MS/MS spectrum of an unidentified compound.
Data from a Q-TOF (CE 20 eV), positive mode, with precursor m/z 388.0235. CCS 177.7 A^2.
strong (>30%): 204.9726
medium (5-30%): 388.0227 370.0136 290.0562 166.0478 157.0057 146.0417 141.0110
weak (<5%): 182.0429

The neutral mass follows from [M+H]+ as 388.0235 - 1.0073 = 387.0162 Da.
Of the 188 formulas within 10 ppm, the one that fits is C13H13ClF3NO5S (+1.9 ppm, RDBE 6).
Product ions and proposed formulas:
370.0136 C13H12ClF3NO4S+, loss of water (H2O)
204.9726 C7H6ClO3S+, loss of C6H8F3NO2
166.0478 C6H7F3NO+, loss of C7H7ClO4S
146.0417 C6H6F2NO+, loss of C7H8ClFO4S
Give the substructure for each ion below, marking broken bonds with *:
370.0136 *C(=O)C1(C(F)(F)F)CCN(S(=O)(=O)c2ccc(OC)c(Cl)c2)C1
204.9726 *S(=O)(=O)c1ccc(OC)c(Cl)c1
166.0478 *C(=O)C1(C(F)(F)F)CCN(*)C1
Identification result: 1-(3-chloro-4-methoxybenzenesulfonyl)-3-(trifluoromethyl)pyrrolidine-3-carboxylic acid (C13H13ClF3NO5S) with SMILES COc1ccc(S(=O)(=O)N2CCC(C(=O)O)(C(F)(F)F)C2)cc1Cl.
